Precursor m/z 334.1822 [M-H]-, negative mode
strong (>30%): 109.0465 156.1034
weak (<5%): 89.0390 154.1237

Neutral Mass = 335.1897
Formula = C19H26FNO3
Smiles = CC(CC(=O)N1CCCC(CCC(=O)O)C1)Cc1cccc(F)c1
Instrument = Bruker timsTOF Pro 2
Collision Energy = 40 eV
Ccs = 180.7
